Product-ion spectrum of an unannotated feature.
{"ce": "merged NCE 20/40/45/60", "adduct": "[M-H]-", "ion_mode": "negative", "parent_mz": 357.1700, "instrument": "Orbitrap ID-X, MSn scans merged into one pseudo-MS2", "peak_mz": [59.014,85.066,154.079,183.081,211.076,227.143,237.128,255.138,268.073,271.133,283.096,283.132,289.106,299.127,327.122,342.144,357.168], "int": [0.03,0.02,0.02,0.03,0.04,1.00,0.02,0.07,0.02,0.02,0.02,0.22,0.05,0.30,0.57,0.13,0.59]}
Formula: C21H26O5
Rdbe: 9
Class: Cyclic diarylheptanoids
Smiles: c1(OC)c(O)c2cc(c1OC)CCCCC(O)CCc1ccc(O)c-2c1
